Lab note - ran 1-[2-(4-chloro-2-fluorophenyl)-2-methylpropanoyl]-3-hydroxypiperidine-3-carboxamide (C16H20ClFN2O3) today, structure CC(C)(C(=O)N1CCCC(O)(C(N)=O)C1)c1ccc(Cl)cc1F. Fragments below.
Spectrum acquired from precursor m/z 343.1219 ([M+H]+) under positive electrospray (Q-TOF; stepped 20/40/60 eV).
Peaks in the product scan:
mz,intensity,formula
343.122,30,C16H21ClFN2O3+
298.101,5,C15H18ClFNO2+
171.038,94,C9H9ClF+
145.098,15,C6H13N2O2+
143.006,100,
127.087,17,C6H11N2O+
116.065,2,
110.060,3,C6H8NO+
100.076,10,C5H10NO+
84.081,4,C5H10N+
